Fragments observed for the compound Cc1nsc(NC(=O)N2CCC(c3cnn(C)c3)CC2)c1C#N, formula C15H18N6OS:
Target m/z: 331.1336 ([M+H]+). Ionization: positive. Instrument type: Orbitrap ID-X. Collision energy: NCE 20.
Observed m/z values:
strong (>30%): 166.1339 [C9H16N3+] 192.1132 [C10H14N3O+] 331.1337 [C15H19N6OS+]
medium (5-30%): 166.0070 [C6H4N3OS+] 164.0818 [C8H10N3O+]
weak (<5%): 149.1073 [C9H13N2+] 84.0807 [C5H10N+]
